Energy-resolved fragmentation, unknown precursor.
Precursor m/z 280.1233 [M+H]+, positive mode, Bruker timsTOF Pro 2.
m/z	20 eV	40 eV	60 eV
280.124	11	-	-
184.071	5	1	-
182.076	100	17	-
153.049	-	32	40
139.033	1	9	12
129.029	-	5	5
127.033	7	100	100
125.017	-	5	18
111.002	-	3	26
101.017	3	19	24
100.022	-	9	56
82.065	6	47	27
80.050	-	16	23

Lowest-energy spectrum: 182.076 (C8H12N3S+) on top. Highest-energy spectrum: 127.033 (C5H7N2S+) on top.
- Annotated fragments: 182.076 C8H12N3S+; 153.049 C7H9N2S+; 139.033 C6H7N2S+; 127.033 C5H7N2S+; 125.017 C5H5N2S+; 111.002 C4H3N2S+; 101.017 C3H5N2S+; 82.065 C5H8N+
- Molecular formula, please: C12H17N5OS
- Suggested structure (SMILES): CCc1noc(CN2CCN(c3nccs3)CC2)n1
- What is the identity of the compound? 1-[(3-ethyl-1,2,4-oxadiazol-5-yl)methyl]-4-(1,3-thiazol-2-yl)piperazine
